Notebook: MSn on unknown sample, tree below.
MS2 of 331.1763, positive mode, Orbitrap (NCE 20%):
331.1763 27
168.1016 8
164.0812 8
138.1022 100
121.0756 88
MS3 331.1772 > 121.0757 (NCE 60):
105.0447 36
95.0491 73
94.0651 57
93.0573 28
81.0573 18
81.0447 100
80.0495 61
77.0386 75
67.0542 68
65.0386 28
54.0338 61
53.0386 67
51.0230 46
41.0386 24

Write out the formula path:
C17H23N4O3+ -(C10H14N2O3)-> C7H9N2+
Question: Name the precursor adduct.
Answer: [M+H]+
Question: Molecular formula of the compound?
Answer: C17H22N4O3
Question: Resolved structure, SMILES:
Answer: COc1cc(NC(=O)NC2CCc3[nH]ncc3C2)ccc1OCC
